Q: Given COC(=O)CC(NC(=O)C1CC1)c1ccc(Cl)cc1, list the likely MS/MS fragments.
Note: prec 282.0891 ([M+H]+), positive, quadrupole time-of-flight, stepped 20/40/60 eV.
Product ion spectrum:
high at m/z 155.026 [C8H8ClO+].
mid at m/z 86.061 [C4H8NO+]	91.055 [C7H7+]	138.995	140.027 [C7H7ClN+]	165.011 [C9H6ClO+]	208.053 [C11H11ClNO+].
Collision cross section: 165.2
